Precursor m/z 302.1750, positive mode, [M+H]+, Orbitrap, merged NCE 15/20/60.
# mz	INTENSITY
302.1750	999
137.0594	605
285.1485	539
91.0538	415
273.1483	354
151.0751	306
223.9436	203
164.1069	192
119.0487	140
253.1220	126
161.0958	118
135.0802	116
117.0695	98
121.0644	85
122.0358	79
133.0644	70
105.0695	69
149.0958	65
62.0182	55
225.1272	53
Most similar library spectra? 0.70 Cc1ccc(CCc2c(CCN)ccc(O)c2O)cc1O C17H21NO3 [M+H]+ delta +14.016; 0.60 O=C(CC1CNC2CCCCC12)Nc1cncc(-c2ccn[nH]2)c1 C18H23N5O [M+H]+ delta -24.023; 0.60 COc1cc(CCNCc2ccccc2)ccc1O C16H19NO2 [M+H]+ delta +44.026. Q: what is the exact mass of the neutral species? 301.1678. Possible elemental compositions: C18H23NO3 (-0.2 ppm), C9H25FN5O3P (-0.6 ppm), C13H24ClN5O (+2.6 ppm), C13H26F3NOS (-3.3 ppm); 12 CHNOPSFCl formulas within 5 ppm. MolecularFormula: C18H23NO3. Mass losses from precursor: H3N (ammonia) to 285.1485. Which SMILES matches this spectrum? c1cc(O)c(OC)cc1CC1NCCC2=C1CC=C(OC)C2.
